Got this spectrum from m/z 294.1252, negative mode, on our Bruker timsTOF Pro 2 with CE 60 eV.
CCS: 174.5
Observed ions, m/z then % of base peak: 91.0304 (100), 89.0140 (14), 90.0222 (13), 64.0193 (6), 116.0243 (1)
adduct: [M-H]-
formula: C17H17N3O2
smiles: N#Cc1ccc(C(=O)NCC2CCOC2c2ccccc2)[nH]1
